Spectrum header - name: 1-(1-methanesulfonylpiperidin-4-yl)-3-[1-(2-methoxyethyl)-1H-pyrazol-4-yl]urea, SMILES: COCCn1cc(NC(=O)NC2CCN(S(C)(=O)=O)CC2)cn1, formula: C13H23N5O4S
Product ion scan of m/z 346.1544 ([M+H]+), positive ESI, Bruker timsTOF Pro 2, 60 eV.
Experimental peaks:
66.0342 (2)
68.0496 (3)
81.0452 (19)
82.0656 (7)
83.0604 (8)
83.0734 (7)
84.0812 (100)
93.0448 (7)
96.0561 (5)
108.0116 (12)
108.0564 (5)
109.0397 (17)
110.0353 (4)
110.0718 (3)
136.0510 (32)
142.0974 (3)
162.0593 (5)
168.0781 (9)
Collision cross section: 182.1
